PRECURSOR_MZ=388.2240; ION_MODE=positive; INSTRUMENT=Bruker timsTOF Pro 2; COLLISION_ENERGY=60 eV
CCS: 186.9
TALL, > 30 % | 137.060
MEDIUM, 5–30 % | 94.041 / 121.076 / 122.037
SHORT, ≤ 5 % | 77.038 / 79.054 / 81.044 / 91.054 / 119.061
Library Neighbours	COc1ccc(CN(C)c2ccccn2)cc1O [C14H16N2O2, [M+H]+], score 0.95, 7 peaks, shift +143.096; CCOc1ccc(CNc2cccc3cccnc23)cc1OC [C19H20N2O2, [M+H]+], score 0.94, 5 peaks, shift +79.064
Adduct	[M+H]+
Formula	C21H29N3O4
Fragments	137.060 C8H9O2+; 121.076 C7H9N2+
Smiles	O(C)c1cc(CNC(=O)C2CCOC2c2ccnn2C(C)C)ccc1OCC
